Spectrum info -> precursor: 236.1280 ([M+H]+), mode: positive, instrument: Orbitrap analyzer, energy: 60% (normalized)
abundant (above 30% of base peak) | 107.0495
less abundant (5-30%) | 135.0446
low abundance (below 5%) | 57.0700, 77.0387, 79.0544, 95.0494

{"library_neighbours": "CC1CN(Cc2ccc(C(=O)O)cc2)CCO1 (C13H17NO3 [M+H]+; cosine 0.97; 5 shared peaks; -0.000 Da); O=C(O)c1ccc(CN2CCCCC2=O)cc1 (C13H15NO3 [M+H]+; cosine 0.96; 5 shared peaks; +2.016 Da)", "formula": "C13H17NO3", "precursor_ion": "C13H18NO3+", "diagnostic_ions": "77.0387 = phenyl; 57.0700 = butyl cation", "name": "4-[(2,2-DIMETHYLPROPANAMIDO)METHYL]BENZOIC ACID", "smiles": "O=C(O)c1ccc(CNC(=O)C(C)(C)C)cc1"}
